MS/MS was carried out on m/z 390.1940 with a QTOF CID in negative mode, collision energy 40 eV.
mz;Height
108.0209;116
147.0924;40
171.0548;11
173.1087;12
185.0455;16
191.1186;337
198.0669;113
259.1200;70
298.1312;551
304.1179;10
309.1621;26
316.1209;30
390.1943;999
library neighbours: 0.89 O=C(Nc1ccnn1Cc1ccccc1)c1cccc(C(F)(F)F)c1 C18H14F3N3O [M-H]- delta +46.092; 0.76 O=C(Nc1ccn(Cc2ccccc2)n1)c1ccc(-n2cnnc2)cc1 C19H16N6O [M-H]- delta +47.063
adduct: [M-H]-
neutral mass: 391.2008
candidate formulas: C22H25N5O2 (+1.2 ppm), C19H35ClNO3P (-7.8 ppm), C22H30FNO2S (+8.0 ppm), C20H35Cl2NO2 (-8.2 ppm), C19H26F5N3 (-8.7 ppm); 64 CHNOPSFCl formulas within 10 ppm
formula: C22H25N5O2
fragments: 298.1312 C15H16N5O2-; 198.0669 C11H8N3O-; 191.1186 C11H15N2O-; 147.0924 C9H11N2-; 108.0209 C4H2N3O-
rdbe: 13
groups: amide; benzene ring; pyridine; morpholine; pyrazole
smiles: C1(C)CN(c2ccc(C(=O)Nc3ccnn3Cc3ccccc3)cn2)CC(C)O1
